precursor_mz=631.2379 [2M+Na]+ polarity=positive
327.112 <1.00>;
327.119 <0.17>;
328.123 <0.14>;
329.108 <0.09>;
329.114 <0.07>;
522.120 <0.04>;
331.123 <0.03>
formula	C16H20N2O2S
instrument	Bruker timsTOF Pro 2
collision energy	40 eV
